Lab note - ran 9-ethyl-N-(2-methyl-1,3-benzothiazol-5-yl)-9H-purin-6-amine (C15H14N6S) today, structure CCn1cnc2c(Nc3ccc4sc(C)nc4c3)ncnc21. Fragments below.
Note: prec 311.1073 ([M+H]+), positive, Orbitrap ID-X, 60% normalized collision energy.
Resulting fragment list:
[
94.0398 <12>
109.0509 <4>
112.0504 <5>
119.0355 <3>
124.0213 <3>
148.0214 <8>
164.0402 <16>
165.0480 <8>
175.0325 <6>
190.0433 <51>
209.0694 <4>
215.0386 <3>
242.0496 <7>
256.0651 <14>
266.0496 <6>
281.0612 <5>
283.0763 <100>
311.1078 <9>
]
